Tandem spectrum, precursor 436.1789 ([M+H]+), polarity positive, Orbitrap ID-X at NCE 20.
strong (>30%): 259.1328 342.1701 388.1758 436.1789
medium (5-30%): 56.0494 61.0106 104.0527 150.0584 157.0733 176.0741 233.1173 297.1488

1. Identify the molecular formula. C22H29NO6S
2. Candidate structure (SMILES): CCCCc1cc(=O)oc2c(C)c(OC(C)C(=O)NC(CCSC)C(=O)O)ccc12
3. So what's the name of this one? EiM07-16990
